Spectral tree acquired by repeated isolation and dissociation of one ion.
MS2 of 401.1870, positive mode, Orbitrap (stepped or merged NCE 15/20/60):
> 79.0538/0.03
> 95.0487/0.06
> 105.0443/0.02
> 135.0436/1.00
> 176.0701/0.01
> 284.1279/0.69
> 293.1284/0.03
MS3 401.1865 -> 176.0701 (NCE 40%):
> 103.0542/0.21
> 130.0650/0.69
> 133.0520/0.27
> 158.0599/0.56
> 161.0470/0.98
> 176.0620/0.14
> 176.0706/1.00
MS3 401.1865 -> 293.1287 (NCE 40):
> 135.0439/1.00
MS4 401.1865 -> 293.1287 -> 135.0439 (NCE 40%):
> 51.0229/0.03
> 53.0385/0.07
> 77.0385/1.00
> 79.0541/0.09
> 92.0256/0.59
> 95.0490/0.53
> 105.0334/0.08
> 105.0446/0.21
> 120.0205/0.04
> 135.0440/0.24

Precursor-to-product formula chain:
C25H25N2O3+ -(C15H15NO)-> C10H10NO2+
C25H25N2O3+ -(C7H8O)-> C18H17N2O2+ -(C10H10N2)-> C8H7O2+
Ionized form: [M+H]+
Based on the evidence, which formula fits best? C25H24N2O3
SMILES: COc1ccc(C(CNC(=O)c2ccccc2OC)c2c[nH]c3ccccc23)cc1
